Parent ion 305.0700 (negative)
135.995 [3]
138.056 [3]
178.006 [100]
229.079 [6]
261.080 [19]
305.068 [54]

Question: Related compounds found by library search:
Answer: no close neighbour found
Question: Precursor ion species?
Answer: [M-H]-
Question: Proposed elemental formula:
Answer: C15H15ClN2O3
Question: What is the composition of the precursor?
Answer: C15H14ClN2O3-
Question: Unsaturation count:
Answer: 9
Question: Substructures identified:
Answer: carboxylic acid, tertiary amine, benzene ring, pyrrolidine, aryl chloride
Question: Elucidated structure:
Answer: O=C(O)C1CCCN1Cc1ncc(-c2cccc(Cl)c2)o1
Question: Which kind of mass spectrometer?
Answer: Bruker timsTOF Pro 2
Question: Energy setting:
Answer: 20 eV
Question: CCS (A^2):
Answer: 237.8
